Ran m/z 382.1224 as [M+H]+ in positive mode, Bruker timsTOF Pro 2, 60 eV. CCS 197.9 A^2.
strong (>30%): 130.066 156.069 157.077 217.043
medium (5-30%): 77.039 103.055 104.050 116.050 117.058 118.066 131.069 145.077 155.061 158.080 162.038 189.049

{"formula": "C20H19N3O3S", "smiles": "CCOc1ccc(NC(=O)CSc2nccn(-c3ccccc3)c2=O)cc1"}
